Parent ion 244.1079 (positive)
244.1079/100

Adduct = [M+H]+
Neutral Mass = 243.1008
Formula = C13H13N3O2
Precursor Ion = C13H14N3O2+
Rdbe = 9
Instrument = Orbitrap ID-X
Collision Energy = 20% (normalized)
